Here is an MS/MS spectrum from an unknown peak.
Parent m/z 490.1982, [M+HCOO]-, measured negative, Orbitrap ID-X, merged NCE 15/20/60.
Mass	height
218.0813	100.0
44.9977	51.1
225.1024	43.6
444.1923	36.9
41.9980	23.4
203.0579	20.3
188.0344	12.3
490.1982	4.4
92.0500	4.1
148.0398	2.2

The [M+HCOO]- assignment implies a neutral mass of 490.1982 - 44.9982 = 445.2000 Da.
Formula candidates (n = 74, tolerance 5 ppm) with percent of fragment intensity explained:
C26H27N3O4 -0.4 ppm, 100%
C16H25F2N9O4 +0.5 ppm, 100%
C18H31N5O6S +1.1 ppm, 100%
C21H28ClN7O2 +1.6 ppm, 100%
C19H27N9O2S -1.9 ppm, 100%
Parsimony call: C26H27N3O4 (-0.4 ppm, RDBE 15) beats C16H25F2N9O4, which covers the fragments equally but needs more heteroatom kinds.
Working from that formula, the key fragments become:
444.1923 C26H26N3O4-, loss of formic acid from the adduct (CH2O2)
225.1024 C14H13N2O-, loss of C13H15NO5
218.0813 C12H12NO3-, loss of C15H16N2O3
92.0500 C6H6N-, loss of C21H22N2O6
41.9980 CNO-, loss of C26H28N2O5; cyanate
Each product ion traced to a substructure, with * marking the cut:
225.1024 *NC(=O)NC(c1ccccc1)c1ccccc1
218.0813 *C1CC(=O)N(c2ccc(OC)c(OC)c2)C1
Solution: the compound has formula C26H27N3O4 and SMILES COc1ccc(N2CC(NC(=O)NC(c3ccccc3)c3ccccc3)CC2=O)cc1OC.
